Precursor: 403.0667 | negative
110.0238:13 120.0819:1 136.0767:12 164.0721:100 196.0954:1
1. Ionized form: [M-H]-
2. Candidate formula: C19H21BrN2O3
3. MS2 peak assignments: 164.0721 C9H10NO2-; 136.0767 C8H10NO-; 110.0238 C5H4NO2-
4. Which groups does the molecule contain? ester; amide; methoxy; benzene ring; indole; aryl bromide
5. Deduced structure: COC(=O)C(Cc1c[nH]c2ccc(Br)cc12)NC(=O)C1CC=CCC1
6. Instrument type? Bruker timsTOF Pro 2
7. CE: 40 eV
8. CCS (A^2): 184.0
